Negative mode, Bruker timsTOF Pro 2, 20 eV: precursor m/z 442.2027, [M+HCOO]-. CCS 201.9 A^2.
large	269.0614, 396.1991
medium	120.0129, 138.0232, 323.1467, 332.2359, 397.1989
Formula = C19H31N3O4S
Fragments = 396.1991 C19H30N3O4S-; 323.1467 C16H23N2O3S-; 138.0232 C3H8NO3S-; 120.0129 C3H6NO2S-
Smiles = CCC1CCC(C)N(C(=O)NCc2ccccc2S(=O)(=O)N(C)CCO)C1
